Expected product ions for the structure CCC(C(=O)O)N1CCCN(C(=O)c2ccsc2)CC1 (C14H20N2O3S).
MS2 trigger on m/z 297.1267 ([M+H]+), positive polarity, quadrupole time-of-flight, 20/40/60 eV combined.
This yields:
mz;intensity (%)
82.995;12
110.990;100
141.139;6
142.086;2
144.101;2
168.048;20
180.048;8
251.121;28
253.118;2
297.127;37
